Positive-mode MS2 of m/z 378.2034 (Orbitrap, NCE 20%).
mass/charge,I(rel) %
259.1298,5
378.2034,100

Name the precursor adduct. [M+H]+
Mass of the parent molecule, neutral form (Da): 377.1964
Molecular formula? C20H23N7O
Determine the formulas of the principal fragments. 259.1298 C12H15N6O+
Annotation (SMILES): c1cnc2nc(N3CCN(c4ccccc4)CC3)nc(N3CCOCC3)c2n1
